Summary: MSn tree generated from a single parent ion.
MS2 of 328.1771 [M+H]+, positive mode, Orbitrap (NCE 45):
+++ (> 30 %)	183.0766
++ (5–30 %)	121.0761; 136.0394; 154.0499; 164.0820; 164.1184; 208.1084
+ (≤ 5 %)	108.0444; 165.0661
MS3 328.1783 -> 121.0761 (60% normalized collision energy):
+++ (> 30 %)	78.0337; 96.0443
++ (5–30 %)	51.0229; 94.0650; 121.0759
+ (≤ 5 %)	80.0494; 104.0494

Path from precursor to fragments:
C17H22N5O2+ -(C10H13N3O2)-> C7H9N2+
Formula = C17H21N5O2
Smiles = Cc1nn(C)c(=O)c(C(=O)N2CCN(c3ccccn3)CC2)c1C
